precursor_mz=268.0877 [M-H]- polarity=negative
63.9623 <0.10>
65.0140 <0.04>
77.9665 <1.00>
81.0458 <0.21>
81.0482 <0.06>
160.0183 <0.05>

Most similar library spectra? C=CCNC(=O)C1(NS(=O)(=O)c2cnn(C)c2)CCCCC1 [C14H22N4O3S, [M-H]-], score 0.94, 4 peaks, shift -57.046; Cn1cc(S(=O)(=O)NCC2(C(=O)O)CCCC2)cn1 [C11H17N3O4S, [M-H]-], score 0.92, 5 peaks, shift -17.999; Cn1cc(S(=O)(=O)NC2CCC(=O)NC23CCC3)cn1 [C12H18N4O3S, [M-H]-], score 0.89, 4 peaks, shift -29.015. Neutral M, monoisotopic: 269.0946. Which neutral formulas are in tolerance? C8H9F2N9 (+0.3 ppm), C10H15N5O2S (+1.2 ppm), C9H19NO6S (+6.2 ppm), C11H16N3O3P (+7.6 ppm); 20 CHNOPSFCl formulas within 10 ppm. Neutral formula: C10H15N5O2S. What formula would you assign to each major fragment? 160.0183 C4H6N3O2S-, 81.0458 C4H5N2-, 77.9665 NO2S-, 65.0140 C3HN2-, 63.9623 O2S-. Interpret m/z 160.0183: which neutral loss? C6H8N2. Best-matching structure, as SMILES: n1(C)cc(S(=O)(=O)NC(C)c2cnn(C)c2)cn1. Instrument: Bruker timsTOF Pro 2. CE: 60 eV. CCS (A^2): 162.0.
